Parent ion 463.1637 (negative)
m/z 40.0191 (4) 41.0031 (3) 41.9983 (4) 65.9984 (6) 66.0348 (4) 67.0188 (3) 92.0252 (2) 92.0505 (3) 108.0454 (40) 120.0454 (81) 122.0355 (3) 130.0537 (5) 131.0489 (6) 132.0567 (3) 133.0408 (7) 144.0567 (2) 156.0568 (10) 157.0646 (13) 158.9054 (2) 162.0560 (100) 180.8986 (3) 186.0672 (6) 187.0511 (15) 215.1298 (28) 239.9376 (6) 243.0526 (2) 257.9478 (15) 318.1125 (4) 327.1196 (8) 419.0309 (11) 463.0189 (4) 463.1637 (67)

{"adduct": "[M-H]-", "candidate_formulas": "C15H29N8O5PS (-2.0 ppm), C24H25ClN6O2 (-3.8 ppm), C15H27F3N4O9 (-4.4 ppm); 136 CHNOPSFCl formulas within 5 ppm", "formula": "C24H25ClN6O2", "fragments": "186.0672 C10H8N3O-; 162.0560 C9H8NO2-; 130.0537 C8H6N2-; 120.0454 C7H6NO-; 108.0454 C6H6NO-", "class": "Diazinanes / Piperazines", "smiles": "C=CC(=O)Nc1cccc(Oc2nc(Nc3ccc(N4CCN(C)CC4)cc3)ncc2Cl)c1", "instrument": "Orbitrap ID-X, MSn scans merged into one pseudo-MS2", "collision_energy": "NCE 20/40/45/60 merged"}
